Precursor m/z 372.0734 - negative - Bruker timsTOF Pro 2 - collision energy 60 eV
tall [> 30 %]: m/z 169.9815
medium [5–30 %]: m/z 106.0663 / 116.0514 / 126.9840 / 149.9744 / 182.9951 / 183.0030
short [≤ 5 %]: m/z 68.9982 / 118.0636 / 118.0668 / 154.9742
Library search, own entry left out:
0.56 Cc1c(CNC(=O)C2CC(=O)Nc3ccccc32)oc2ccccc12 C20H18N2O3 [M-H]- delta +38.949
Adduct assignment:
[M-H]-
Elemental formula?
C16H15ClF3N3O2
Sum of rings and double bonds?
9
Give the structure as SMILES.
C1CCN(C(=O)c2cnc(OCC(F)(F)F)c(Cl)c2)C1c1ccc[nH]1
Annotated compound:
3-chloro-5-[2-(1H-pyrrol-2-yl)pyrrolidine-1-carbonyl]-2-(2,2,2-trifluoroethoxy)pyridine
